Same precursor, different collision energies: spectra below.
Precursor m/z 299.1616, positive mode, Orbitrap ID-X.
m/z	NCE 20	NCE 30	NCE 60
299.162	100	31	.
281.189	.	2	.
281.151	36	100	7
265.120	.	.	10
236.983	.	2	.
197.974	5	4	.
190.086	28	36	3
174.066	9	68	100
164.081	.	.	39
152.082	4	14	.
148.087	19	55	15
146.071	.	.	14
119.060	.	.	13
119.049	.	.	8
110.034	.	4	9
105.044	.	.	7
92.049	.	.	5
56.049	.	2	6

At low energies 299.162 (C15H19N6O+) dominates the spectrum; 174.066 (C9H8N3O+) does so at high energies.
What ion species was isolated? [M+H]+. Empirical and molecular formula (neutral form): C15H18N6O. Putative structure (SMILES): Cc1nn(C)c2ncc(C(=O)Nc3cc(C(C)C)[nH]n3)cc12.
